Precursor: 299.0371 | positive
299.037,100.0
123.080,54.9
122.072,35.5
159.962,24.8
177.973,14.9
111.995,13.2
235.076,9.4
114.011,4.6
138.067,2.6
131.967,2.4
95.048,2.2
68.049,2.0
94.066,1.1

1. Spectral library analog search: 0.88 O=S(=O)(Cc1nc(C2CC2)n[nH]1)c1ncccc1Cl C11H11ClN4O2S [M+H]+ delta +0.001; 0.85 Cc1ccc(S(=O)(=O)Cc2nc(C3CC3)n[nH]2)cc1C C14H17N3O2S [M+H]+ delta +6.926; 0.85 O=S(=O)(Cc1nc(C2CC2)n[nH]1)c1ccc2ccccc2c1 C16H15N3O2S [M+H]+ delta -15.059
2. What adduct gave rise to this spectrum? [M+H]+
3. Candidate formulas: C6H14ClF2N2O5P (+0.4 ppm), C11H11ClN4O2S (+2.3 ppm), C9H15O7PS (+7.4 ppm), C7H15N4O3PS2 (-8.4 ppm), C14H7FN4OS (-8.8 ppm); 69 CHNOPSFCl formulas within 10 ppm
4. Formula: C11H11ClN4O2S
5. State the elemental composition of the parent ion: C11H12ClN4O2S+
6. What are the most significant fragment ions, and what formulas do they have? 177.973 C5H5ClNO2S+, 159.962 C5H3ClNOS+, 122.072 C6H8N3+, 114.011 C5H5ClN+, 111.995 C5H3ClN+
7. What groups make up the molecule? sulfone, pyridine, aryl chloride
8. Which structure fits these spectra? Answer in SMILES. O=S(=O)(Cc1nc(C2CC2)n[nH]1)c1ccc(Cl)cn1
9. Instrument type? Bruker timsTOF Pro 2
10. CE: 20/40/60 eV combined
11. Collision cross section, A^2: 165.1
